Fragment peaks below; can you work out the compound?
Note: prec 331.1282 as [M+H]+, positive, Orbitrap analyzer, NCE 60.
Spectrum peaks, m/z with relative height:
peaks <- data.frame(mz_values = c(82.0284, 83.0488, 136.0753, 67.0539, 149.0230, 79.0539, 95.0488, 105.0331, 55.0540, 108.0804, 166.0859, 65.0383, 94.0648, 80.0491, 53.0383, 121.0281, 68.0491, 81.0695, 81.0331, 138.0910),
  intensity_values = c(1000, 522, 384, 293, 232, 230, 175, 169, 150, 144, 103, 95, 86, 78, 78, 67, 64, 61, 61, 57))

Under [M+H]+, neutral M equals 331.1282 - 1.0073 = 330.1209 Da.
Tolerance 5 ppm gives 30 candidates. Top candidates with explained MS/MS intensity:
C12H19ClN6O3 +0.6 ppm, 100%
C11H19N6O4P +1.2 ppm, 100%
C17H18N2O5 -2.0 ppm, 100%
Tie-break: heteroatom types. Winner C17H18N2O5 (-2.0 ppm, RDBE 10); runner-up C12H19ClN6O3 needs more element kinds.
Interpreting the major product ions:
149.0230 C8H5O3+, loss of C9H14N2O2
136.0753 C8H10NO+, loss of C9H9NO4
105.0331 C7H5O+, loss of C10H14N2O4; benzoyl
95.0488 C6H7O+, loss of C11H12N2O4
83.0488 C5H7O+, loss of C12H12N2O4
82.0284 C4H4NO+, loss of C13H15NO4
79.0539 C6H7+, loss of C11H12N2O5
67.0539 C5H7+, loss of C12H12N2O5
55.0540 C4H7+, loss of C13H12N2O5
Observed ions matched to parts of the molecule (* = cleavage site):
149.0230 *C(=O)c1cccc(C(=O)O)c1
83.0488 *C1(*)CCOCC1
82.0284 *c1cc(C)no1
79.0539 *c1cccc(*)c1
Result: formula C17H18N2O5, SMILES O=C(NC1(c2cc(C)no2)CCOCC1)c1cccc(C(=O)O)c1
